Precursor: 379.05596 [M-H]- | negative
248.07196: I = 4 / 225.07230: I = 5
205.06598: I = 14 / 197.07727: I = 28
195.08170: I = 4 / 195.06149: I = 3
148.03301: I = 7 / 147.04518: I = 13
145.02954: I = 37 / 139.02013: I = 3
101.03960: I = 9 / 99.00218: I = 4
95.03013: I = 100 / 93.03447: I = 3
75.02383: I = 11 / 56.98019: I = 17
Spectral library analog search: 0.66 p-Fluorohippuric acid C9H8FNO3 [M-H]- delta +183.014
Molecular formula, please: C20H13FN2O3S
Assign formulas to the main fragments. 197.07727 C14H10F-, 145.02954 C9H5O2-, 95.03013 C6H4F-
Candidate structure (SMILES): c1ccccc1C(O)=C1C(=O)C(=O)N(c2nccs2)C1c1ccccc1F
Instrument: Orbitrap ID-X
Which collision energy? 60% (normalized)
